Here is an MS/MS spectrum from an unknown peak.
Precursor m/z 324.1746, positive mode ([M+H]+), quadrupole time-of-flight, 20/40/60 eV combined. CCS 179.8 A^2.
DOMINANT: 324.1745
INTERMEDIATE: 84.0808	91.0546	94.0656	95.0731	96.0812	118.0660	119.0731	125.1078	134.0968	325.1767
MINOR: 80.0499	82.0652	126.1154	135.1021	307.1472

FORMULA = C16H25N3O2S
SMILES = Cc1ccc(S(=O)(=O)N2CCCC3CNCC32)cc1N(C)C
